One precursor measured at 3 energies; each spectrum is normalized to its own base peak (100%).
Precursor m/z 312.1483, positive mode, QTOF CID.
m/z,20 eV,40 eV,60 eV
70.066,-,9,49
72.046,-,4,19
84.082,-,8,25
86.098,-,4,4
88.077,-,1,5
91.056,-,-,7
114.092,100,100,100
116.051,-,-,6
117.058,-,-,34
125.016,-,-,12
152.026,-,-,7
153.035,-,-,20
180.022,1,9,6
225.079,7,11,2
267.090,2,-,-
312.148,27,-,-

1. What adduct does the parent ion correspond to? [M+H]+
2. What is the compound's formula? C15H22ClN3O2
3. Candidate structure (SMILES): CN(C)C(=O)c1ccc(NCCN2CCOCC2)c(Cl)c1
